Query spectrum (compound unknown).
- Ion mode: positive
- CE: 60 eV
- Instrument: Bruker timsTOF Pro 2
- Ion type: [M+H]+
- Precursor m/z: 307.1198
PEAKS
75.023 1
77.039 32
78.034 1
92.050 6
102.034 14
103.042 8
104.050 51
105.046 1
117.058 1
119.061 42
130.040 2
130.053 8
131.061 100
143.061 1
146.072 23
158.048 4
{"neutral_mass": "306.1117", "formula": "C17H14N4O2", "rdbe": "13", "groups": "amide, nitrile, benzene ring, imidazole", "smiles": "N#Cc1ccc(OCC(=O)NCc2nc3ccccc3[nH]2)cc1"}
